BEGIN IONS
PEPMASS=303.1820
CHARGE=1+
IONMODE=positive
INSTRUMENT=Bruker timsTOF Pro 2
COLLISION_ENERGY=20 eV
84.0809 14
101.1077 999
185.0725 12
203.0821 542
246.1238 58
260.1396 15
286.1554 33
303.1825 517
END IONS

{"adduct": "[M+H]+", "precursor_ion": "C16H23N4O2+", "formula": "C16H22N4O2", "groups": "amide, secondary amine, benzene ring, piperazine, imidazole", "smiles": "CC1CN(C(=O)CCCc2ccc3[nH]c(=O)[nH]c3c2)CCN1", "name": "5-[4-(3-methylpiperazin-1-yl)-4-oxobutyl]-2,3-dihydro-1H-1,3-benzodiazol-2-one"}
